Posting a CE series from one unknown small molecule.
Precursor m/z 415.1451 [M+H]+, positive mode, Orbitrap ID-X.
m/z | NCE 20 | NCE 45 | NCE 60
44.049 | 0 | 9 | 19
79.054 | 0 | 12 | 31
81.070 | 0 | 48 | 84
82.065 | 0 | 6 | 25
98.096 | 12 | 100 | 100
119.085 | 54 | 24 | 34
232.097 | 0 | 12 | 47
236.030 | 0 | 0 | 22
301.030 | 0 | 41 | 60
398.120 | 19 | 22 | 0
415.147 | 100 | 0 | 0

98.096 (C6H12N+) becomes the base peak at high energy, while 415.147 (C17H21F6N2O3+) holds that role at low energy.
Fragments: 398.120 C17H18F6NO3+; 301.030 C11H7F6O3+; 232.097 C13H14NO3+; 98.096 C6H12N+; 82.065 C5H8N+; 81.070 C6H9+; 79.054 C6H7+; 44.049 C2H6N+
Formula: C17H20F6N2O3
Class: Benzenoids > Benzene and substituted derivatives > Benzoic acids and derivatives
Smiles: O=C(NCC1CCCCN1)c1cc(OCC(F)(F)F)ccc1OCC(F)(F)F
Name: flecainide
